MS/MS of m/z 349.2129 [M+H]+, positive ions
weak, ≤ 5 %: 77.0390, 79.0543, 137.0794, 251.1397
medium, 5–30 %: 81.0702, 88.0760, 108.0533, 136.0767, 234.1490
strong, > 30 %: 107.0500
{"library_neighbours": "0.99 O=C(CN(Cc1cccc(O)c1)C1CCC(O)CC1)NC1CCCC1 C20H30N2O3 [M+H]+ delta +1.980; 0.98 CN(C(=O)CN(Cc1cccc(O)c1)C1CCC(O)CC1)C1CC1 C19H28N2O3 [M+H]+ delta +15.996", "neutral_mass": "348.2049", "formula": "C19H28N2O4", "rdbe": "7", "smiles": "O=C(CN(Cc1cccc(O)c1)C1CCC(O)CC1)N1CCOCC1", "name": "2-[(4-hydroxycyclohexyl)[(3-hydroxyphenyl)methyl]amino]-1-(morpholin-4-yl)ethan-1-one", "instrument": "Bruker timsTOF Pro 2", "collision_energy": "40 eV", "ccs": "186.8"}
